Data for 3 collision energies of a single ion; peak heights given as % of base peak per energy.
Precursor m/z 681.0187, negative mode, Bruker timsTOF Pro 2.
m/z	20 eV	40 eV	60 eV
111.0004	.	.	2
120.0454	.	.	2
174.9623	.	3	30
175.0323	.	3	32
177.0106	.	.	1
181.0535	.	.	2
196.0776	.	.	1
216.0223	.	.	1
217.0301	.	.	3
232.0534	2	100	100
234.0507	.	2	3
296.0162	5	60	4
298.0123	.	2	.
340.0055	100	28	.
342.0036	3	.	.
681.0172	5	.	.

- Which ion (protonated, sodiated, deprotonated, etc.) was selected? [2M-H]-
- Assigned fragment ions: 340.0055 C14H11ClNO5S-, 296.0162 C13H11ClNO3S-, 174.9623 C6H4ClO2S-
- State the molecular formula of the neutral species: C14H12ClNO5S
- Elucidated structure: CN(c1cccc(O)c1)S(=O)(=O)c1ccc(C(=O)O)c(Cl)c1
